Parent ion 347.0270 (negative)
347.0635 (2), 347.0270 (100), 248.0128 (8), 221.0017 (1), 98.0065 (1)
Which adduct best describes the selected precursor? [M-H]-. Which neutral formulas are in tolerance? C16H13ClN2O3S (+2.1 ppm), C14H12N4O3S2 (-2.3 ppm), C14H6F6N2O2 (+2.7 ppm), C12H3F3N8O2 (+3.4 ppm); 68 CHNOPSFCl formulas within 5 ppm. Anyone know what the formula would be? C14H12N4O3S2. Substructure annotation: amide, sulfonamide, benzene ring, pyrazole, thiazole. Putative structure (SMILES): Cc1ncc(C(=O)NS(=O)(=O)c2cnn(-c3ccccc3)c2)s1. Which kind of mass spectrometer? Orbitrap ID-X. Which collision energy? 20% (normalized).
